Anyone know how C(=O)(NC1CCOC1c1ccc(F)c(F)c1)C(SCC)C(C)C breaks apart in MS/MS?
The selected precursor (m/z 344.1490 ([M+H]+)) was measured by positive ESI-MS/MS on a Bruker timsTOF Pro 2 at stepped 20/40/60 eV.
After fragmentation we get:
strong (>30%): 117.0741 344.1495 200.0889
medium (5-30%): 182.0784 127.0362 183.0665 165.0519
weak (<5%): 170.0783 153.0516 141.0172
Collision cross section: 177.7
